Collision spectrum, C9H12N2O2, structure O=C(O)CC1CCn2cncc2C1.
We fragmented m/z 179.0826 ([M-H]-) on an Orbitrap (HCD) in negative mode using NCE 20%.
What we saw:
<MZ>80.0376 81.0453 107.0610 135.0924 179.0822</MZ>
<rel_int>5 20 2 46 100</rel_int>
<ann>"C4H4N2-" "C4H5N2-" "C6H7N2-" "C8H11N2-" "C9H11N2O2-"</ann>
